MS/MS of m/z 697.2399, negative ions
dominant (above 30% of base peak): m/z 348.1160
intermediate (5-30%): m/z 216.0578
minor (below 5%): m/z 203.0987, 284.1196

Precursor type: [2M-H]-. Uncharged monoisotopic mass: 349.1238. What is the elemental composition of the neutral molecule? C17H17F2N3O3. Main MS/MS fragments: 348.1160 C17H16F2N3O3-, 216.0578 C11H7FN3O-. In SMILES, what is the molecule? C1CCN(C(=O)c2cn(C)nc2-c2ccc(F)cc2F)CC1C(=O)O. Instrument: Bruker timsTOF Pro 2. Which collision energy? 40 eV. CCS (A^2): 255.8.
